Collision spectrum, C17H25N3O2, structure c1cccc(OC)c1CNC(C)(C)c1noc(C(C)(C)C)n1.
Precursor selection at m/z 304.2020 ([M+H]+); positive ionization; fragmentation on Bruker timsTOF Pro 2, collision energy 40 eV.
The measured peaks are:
mz_array: [91.055, 93.071, 121.066]
intensity_array: [100, 12, 71]
Ion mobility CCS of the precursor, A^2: 177.4
